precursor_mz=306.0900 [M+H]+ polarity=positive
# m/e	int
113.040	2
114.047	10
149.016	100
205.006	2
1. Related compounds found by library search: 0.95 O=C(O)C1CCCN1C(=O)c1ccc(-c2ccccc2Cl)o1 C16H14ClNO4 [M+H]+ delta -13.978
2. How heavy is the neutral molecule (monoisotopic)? 305.0819
3. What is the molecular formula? C16H16ClNO3
4. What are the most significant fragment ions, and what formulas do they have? 149.016 C9H6Cl+, 114.047 C9H6+
5. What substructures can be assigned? amide, alcohol, benzene ring, piperidine, furan, aryl chloride
6. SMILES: c1(Cl)ccccc1-c1ccc(C(=O)N2CCCC(O)C2)o1
7. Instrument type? Bruker timsTOF Pro 2
8. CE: 60 eV
9. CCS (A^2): 168.2
